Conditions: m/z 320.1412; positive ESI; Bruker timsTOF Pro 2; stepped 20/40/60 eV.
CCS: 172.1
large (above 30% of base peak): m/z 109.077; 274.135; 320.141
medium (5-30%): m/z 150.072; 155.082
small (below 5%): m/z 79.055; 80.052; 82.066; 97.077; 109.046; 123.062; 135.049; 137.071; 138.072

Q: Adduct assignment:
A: [M+H]+
Q: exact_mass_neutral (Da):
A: 319.1332
Q: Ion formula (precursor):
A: C16H19FN3O3+
Q: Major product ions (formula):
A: 274.135 C15H17FN3O+, 150.072 C9H9FN+, 97.077 C5H9N2+
Q: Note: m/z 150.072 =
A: C9H9FN+
Q: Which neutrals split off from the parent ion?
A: CH2O2 (formic acid (or H2O + CO)) to 274.135
Q: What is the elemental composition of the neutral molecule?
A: C16H18FN3O3
Q: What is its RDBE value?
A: 9
Q: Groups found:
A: carboxylic acid, amide, benzene ring, pyrazole, aryl fluoride
Q: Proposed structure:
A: Cc1cc(C)n(CC(=O)NC(Cc2ccc(F)cc2)C(=O)O)n1
